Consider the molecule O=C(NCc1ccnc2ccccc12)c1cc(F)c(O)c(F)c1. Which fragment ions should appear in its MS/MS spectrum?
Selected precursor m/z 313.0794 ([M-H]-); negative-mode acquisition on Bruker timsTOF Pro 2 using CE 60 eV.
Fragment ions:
129.016 : 100
128.009 : 38
89.004 : 30
100.013 : 11
80.007 : 10
109.010 : 9
154.011 : 7
108.002 : 4
CCS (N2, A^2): 177.0
